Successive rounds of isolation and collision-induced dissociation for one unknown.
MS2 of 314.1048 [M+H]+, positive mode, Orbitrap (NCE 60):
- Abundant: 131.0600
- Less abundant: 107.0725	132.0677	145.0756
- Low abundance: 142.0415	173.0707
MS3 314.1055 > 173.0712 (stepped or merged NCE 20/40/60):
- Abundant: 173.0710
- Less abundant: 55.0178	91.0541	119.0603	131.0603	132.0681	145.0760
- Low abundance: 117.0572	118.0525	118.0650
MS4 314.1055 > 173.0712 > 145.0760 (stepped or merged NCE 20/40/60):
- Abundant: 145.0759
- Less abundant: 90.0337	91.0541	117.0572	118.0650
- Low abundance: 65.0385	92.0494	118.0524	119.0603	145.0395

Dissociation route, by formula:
C17H17ClN3O+ -(C7H8ClN)-> C10H9N2O+ -(CO)-> C9H9N2+
1. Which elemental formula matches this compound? C17H16ClN3O
2. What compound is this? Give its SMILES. c1(NC(=O)CCc2ccc3nc[nH]c3c2)ccc(C)c(Cl)c1
3. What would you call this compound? 3-(1H-1,3-BENZODIAZOL-5-YL)-N-(3-CHLORO-4-METHYLPHENYL)PROPANAMIDE
